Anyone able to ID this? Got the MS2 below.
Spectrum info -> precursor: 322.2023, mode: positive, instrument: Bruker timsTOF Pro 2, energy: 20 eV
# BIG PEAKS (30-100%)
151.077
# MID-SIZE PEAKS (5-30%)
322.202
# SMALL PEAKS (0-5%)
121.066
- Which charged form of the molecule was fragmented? [M+H]+
- Neutral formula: C18H27NO4
- Structure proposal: CCN(Cc1ccc(OC)cc1OC)C(=O)C1CCCOC1C
